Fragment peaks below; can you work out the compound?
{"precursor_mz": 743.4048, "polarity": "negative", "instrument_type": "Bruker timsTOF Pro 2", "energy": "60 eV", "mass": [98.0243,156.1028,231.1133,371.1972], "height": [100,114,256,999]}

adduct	[2M-H]-
neutral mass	372.2049
precursor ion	C42H55N4O8-
formula	C21H28N2O4
smiles	CC(c1ccccc1)N1CC(C(=O)NC2CCCCCC2C(=O)O)CC1=O
